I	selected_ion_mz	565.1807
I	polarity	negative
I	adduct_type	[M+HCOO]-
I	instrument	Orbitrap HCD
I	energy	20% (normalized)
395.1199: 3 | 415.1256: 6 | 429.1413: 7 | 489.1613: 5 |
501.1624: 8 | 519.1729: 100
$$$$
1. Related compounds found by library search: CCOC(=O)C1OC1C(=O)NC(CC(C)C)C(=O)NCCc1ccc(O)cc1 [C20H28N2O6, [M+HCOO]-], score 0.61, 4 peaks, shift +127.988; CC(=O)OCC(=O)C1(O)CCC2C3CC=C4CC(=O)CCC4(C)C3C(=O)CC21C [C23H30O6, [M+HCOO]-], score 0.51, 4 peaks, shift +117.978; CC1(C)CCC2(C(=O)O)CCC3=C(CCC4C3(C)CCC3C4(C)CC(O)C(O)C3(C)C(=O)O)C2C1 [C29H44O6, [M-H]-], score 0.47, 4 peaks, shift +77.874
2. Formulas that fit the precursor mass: C26H27F3N2O6 (+0.7 ppm), C17H34Cl2N6O8 (+1.9 ppm), C27H35Cl2N2O2P (+2.3 ppm), C15H31Cl2FN10O5 (-2.9 ppm), C20H38ClO11P (-2.9 ppm); 225 CHNOPSFCl formulas within 5 ppm
3. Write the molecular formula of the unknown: C26H27F3N2O6
4. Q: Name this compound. Tezacaftor
5. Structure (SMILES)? CC(C)(CO)c1cc2cc(NC(=O)C3(c4ccc5c(c4)OC(F)(F)O5)CC3)c(F)cc2n1CC(O)CO
